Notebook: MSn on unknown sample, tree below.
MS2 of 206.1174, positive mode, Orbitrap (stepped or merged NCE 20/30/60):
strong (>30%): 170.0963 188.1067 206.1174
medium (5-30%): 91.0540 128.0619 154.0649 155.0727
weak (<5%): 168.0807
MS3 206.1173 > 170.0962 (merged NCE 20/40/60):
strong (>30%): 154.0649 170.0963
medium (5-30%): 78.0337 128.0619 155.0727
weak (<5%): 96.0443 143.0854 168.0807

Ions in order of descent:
C12H16NO2+ -(H4O2)-> C12H12N+
{"adduct": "[M+H]+", "formula": "C12H15NO2", "smiles": "Cc1ccc(N2CCCC2)c(C(=O)O)c1"}
